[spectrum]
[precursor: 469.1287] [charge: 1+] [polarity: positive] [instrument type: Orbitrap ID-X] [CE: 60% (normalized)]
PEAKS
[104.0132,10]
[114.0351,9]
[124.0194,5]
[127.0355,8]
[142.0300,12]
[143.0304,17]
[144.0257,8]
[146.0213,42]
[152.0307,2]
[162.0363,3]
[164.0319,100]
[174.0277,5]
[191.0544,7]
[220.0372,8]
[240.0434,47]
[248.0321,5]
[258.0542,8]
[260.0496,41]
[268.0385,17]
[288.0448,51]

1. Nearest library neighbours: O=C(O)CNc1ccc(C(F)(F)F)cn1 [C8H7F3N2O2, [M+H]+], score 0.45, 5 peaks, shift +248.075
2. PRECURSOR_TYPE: [M+H]+
3. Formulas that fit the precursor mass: C22H26Cl2N2O5 (-1.0 ppm), C19H29ClO9S (-1.4 ppm), C21H17F5N4O3 (-1.4 ppm), C18H26F6O3S2 (-2.8 ppm); 184 CHNOPSFCl formulas within 5 ppm
4. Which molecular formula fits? C21H17F5N4O3
5. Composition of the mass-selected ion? C21H18F5N4O3+
6. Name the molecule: Lp-PLA2-IN-1
7. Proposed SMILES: CN1CCCn2c1cc(OCc1cc(F)c(Oc3ccc(C(F)(F)F)nc3)c(F)c1)nc2=O
